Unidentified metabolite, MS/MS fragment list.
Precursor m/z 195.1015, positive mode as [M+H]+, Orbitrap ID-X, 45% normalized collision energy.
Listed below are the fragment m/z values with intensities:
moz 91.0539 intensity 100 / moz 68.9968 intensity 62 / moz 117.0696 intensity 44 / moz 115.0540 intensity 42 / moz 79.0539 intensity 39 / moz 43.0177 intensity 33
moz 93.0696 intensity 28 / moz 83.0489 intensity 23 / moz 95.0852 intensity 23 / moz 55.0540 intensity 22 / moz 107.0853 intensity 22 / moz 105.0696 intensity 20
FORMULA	C11H14O3
CLASS	Pyranones and derivatives
NAME	5-[(E)-but-1-enyl]-4-methoxy-6-methylpyran-2-one
SMILES	CCC=Cc1c(OC)cc(=O)oc1C
